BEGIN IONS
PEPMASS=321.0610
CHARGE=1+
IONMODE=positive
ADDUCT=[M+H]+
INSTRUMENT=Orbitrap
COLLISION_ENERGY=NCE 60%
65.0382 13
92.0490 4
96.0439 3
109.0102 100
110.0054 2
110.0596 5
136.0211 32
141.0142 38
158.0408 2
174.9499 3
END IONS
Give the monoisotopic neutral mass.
320.0543
What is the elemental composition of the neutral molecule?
C14H10F2N4OS
What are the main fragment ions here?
141.0142 C7H3F2O+
Structure, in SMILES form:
O=C(NCc1cn(-c2ccsc2)nn1)c1c(F)cccc1F
